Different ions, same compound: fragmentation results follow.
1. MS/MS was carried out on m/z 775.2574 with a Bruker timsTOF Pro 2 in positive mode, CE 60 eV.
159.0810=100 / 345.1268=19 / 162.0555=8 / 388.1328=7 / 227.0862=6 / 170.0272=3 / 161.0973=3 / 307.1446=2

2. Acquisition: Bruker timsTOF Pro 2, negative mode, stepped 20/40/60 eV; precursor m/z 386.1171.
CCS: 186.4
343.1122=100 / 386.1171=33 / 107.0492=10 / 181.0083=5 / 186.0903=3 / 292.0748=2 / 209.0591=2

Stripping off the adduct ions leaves 387.1251 from 775.2574 as [2M+H]+, 387.1244 from 386.1171 as [M-H]-.
1. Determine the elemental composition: C19H21N3O4S
2. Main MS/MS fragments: from the [2M+H]+ precursor, 388.1328 C19H22N3O4S+, 345.1268 C18H21N2O3S+, 170.0272 C7H8NO2S+, 162.0555 C9H8NO2+, 159.0810 C11H11O+
3. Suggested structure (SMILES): Cc1ccc2c(c1)OC1(C)CC2NC(=O)N1Cc1ccc(S(N)(=O)=O)cc1
